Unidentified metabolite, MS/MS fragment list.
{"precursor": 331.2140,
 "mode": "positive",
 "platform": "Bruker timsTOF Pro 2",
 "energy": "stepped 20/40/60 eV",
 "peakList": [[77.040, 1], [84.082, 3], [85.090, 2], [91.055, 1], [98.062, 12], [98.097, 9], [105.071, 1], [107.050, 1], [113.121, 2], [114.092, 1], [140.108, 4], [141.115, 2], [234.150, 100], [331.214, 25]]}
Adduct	[M+H]+
Formula	C18H26N4O2
Name	4-[(4,5-dimethyl-4H-1,2,4-triazol-3-yl)methyl]-2,2-dimethyl-6-(phenoxymethyl)morpholine
Smiles	Cc1nnc(CN2CC(COc3ccccc3)OC(C)(C)C2)n1C
